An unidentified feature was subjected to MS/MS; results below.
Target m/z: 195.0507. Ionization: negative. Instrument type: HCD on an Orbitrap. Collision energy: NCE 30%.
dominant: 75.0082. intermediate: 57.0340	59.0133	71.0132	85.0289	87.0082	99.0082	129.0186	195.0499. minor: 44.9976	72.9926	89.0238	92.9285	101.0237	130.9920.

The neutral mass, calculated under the [M-H]- assumption, is 195.0507 + 1.0073 = 196.0580 Da.
3 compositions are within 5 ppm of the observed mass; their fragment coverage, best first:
C6H12O7 -1.7 ppm, 78%
C5H7F3N4O +4.0 ppm, 5%
C7H11ClF2N2 +0.5 ppm, 0%
Annotation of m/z 75.0082 as C2H3O3- requires C6H12O7; C5H7F3N4O cannot supply it.
Fragment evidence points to C6H12O7; deviation -1.7 ppm, 1 rings plus double bonds.
Which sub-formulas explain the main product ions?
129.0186 C5H5O4-, loss of CH6O3
99.0082 C4H3O3-, loss of C2H8O4
87.0082 C3H3O3-, loss of C3H8O4
75.0082 C2H3O3-, loss of C4H8O4
71.0132 C3H3O2-, loss of C3H8O5
59.0133 C2H3O2-, loss of C4H8O5; acetate or sugar cross-ring ion
57.0340 C3H5O-, loss of C3H6O6
Pathway, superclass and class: Carbohydrates / Saccharides
Where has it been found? Escherichia coli, Arabidopsis thaliana, among others
Pretty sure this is gluconic acid, C6H12O7, SMILES OC(=O)C(O)C(O)C(O)C(O)CO.
